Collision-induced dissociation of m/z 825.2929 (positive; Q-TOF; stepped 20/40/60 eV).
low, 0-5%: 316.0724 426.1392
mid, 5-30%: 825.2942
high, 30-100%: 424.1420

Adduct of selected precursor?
[2M+Na]+
Which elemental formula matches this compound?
C19H23N5O3S
